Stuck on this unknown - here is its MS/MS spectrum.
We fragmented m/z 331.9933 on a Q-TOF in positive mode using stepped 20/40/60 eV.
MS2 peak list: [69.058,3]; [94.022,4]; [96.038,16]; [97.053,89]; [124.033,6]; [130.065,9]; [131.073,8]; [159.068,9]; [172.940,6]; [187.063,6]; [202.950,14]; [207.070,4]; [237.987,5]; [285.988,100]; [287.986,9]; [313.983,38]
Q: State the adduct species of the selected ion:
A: [M+H]+
Q: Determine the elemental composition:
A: C12H11BrFNO4
Q: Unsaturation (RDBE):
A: 7
Q: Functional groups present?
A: carboxylic acid; amide; benzene ring; aryl fluoride; aryl bromide
Q: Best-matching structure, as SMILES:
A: O=C(COc1ccc(Br)cc1F)NC1(C(=O)O)CC1
